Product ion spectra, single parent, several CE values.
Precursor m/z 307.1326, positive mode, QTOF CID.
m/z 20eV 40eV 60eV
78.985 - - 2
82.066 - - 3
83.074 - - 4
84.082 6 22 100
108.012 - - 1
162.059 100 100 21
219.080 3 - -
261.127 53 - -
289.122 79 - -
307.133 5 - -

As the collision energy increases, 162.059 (C6H12NO2S+) gives way to 84.082 (C5H10N+) as the dominant ion.
Adduct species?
[M+H]+
Top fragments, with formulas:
289.122 C12H21N2O4S+, 261.127 C11H21N2O3S+, 162.059 C6H12NO2S+, 84.082 C5H10N+
What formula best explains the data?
C12H22N2O5S
SMILES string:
CC(C)(CNC(=O)C1CCCCN1S(C)(=O)=O)C(=O)O
